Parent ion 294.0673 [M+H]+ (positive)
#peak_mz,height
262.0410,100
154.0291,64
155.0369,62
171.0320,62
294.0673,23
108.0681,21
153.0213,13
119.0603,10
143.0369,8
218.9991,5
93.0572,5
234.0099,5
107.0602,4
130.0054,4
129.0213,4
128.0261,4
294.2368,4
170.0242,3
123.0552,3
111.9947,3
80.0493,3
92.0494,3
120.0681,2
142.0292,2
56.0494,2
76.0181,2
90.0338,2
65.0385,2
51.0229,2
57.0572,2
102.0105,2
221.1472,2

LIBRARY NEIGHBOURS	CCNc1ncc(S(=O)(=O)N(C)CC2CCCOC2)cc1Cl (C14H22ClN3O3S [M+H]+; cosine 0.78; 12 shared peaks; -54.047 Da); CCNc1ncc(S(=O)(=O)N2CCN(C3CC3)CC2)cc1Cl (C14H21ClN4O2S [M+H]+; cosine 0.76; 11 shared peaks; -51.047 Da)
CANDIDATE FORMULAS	C10H16ClN3O3S (-0.2 ppm), C9H13F5NO2P (-1.3 ppm), C10H13ClF5NO (-1.9 ppm), C11H9ClFN7 (+2.8 ppm), C19H7N3O (+3.8 ppm); 24 CHNOPSFCl formulas within 5 ppm
FORMULA	C10H16ClN3O3S
SMILES	c1(S(=O)(=O)NCCOC)cnc(NCC)c(Cl)c1
INSTRUMENT	Orbitrap ID-X, MSn scans merged into one pseudo-MS2
COLLISION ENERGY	NCE 20/30/40/60 merged
